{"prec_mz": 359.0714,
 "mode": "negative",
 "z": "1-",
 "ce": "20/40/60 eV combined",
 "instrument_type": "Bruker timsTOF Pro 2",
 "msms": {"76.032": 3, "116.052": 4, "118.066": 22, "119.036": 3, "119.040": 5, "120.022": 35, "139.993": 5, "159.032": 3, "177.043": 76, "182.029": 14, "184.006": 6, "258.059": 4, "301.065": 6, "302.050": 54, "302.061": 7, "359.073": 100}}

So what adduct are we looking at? [M-H]-. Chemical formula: C17H16N2O5S. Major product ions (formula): 302.050 C15H12NO4S-; 120.022 C7H4O2-; 118.066 C8H8N-. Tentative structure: c1ccc2c(c1)N(S(=O)(=O)c1cccc(C(=O)OCC(N)=O)c1)CC2.
